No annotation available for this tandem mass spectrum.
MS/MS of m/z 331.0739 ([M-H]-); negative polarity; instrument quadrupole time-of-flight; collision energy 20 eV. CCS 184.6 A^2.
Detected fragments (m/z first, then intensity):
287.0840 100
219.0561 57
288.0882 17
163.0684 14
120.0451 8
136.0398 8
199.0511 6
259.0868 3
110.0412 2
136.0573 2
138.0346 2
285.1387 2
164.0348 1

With [M-H]- as the ion type, we get M = 331.0739 + 1.0073 = 332.0812.
Accurate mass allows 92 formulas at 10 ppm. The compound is C16H13FN2O5 (+1.0 ppm, 11 rings plus double bonds).
Fragment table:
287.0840 C15H12FN2O3-, loss of carbon dioxide (CO2)
219.0561 C14H7N2O-, loss of C2H5FO4
199.0511 C11H7N2O2-, loss of C5H5FO3
163.0684 C9H8FN2-, loss of C7H4O5
136.0398 C7H6NO2-, loss of C9H6FNO3
120.0451 C7H6NO-, loss of C9H6FNO4
Observed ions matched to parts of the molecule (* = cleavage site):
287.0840 *c1ccc(C(=O)NC2CCN(c3ccccc3F)C2=O)o1
199.0511 *C(=O)NC1CCN(c2ccccc2*)C1=O
Compound: O=C(O)c1ccc(C(=O)NC2CCN(c3ccccc3F)C2=O)o1; Formula: C16H13FN2O5
